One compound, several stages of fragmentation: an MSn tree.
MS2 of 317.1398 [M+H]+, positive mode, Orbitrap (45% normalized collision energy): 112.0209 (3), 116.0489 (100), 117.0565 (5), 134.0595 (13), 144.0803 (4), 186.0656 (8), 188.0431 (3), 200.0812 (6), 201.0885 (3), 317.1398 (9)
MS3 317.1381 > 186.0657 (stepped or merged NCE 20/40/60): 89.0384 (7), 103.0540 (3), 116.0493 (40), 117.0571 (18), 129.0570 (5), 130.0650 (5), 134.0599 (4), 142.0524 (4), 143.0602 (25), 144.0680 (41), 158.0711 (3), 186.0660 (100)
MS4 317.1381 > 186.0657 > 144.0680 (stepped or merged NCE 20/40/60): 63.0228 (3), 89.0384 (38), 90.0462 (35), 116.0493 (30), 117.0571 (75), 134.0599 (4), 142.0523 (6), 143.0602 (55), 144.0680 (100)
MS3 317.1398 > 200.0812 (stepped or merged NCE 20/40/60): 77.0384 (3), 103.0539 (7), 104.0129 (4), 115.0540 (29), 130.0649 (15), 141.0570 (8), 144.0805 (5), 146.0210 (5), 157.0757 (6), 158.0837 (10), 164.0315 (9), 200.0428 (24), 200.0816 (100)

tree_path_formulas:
C19H17N4O+ -(C9H9N)-> C10H8N3O+ -(CNO)-> C9H8N2+
C19H17N4O+ -(C8H7N)-> C11H10N3O+
formula	C19H16N4O
smiles	N#Cc1ccccc1Cn1nc(C2CC2)n(-c2ccccc2)c1=O
